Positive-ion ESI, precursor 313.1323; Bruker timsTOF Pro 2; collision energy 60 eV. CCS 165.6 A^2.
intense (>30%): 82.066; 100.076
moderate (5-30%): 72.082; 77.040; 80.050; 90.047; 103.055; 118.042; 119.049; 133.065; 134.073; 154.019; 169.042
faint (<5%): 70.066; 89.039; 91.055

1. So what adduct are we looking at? [M+H]+
2. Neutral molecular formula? C15H21ClN2O3
3. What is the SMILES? COc1ccc(CCNC(=O)C2NCCOC2C)c(Cl)c1
4. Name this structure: (2R,3S)-N-[2-(2-chloro-4-methoxyphenyl)ethyl]-2-methylmorpholine-3-carboxamide
